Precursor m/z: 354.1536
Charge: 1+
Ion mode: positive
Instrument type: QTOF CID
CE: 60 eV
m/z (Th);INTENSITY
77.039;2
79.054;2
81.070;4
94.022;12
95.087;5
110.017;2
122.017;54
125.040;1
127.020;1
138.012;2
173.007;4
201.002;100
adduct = [M+H]+
formula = C18H24FNO3S
fragments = 201.002 C8H6FO3S+, 173.007 C7H6FO2S+, 122.017 C7H3FO+, 95.087 C7H11+, 94.022 C6H3F+, 81.070 C6H9+
groups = amide, sulfone, benzene ring, pyrrolidine, aryl fluoride
smiles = CS(=O)(=O)c1ccc(F)c(C(=O)N2CCCC2C2CCCCC2)c1
name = 2-cyclohexyl-1-(2-fluoro-5-methanesulfonylbenzoyl)pyrrolidine
